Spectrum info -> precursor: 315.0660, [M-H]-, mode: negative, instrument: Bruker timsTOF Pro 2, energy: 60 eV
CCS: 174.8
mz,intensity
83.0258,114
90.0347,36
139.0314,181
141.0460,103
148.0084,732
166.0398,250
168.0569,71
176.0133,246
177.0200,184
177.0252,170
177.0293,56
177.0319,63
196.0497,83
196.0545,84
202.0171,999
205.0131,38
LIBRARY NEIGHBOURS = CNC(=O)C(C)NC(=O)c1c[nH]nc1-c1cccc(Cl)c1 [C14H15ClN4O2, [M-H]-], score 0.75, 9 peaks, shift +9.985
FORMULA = C15H13ClN4O2
FRAGMENTS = 202.0171 C10H5ClN3-; 196.0497 C11H6N3O-; 168.0569 C10H6N3-; 141.0460 C9H5N2-; 83.0258 C3H3N2O-
RDBE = 11
SMILES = C#CCNC(=O)CNC(=O)c1c[nH]nc1-c1cccc(Cl)c1
